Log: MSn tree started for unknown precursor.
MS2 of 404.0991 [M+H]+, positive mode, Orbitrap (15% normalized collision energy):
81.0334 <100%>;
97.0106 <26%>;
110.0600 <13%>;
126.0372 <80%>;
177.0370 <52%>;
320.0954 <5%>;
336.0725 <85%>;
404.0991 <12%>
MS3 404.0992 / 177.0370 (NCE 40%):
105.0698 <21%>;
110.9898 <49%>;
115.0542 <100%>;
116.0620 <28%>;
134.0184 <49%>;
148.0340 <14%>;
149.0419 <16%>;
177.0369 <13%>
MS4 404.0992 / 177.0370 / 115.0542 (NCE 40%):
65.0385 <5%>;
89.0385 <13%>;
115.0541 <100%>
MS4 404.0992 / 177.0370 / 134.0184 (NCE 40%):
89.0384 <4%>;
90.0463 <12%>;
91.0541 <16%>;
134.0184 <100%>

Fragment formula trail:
C20H22NO4S2+, minus C10H13NO3S gives C10H9OS+, minus CH2OS gives C9H7+
C20H22NO4S2+, minus C10H13NO3S gives C10H9OS+, minus C2H3O gives C8H6S+
{"formula": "C20H21NO4S2", "smiles": "CS(=O)(=O)c1ccc(CCC(=O)N(Cc2ccsc2)Cc2ccco2)cc1"}
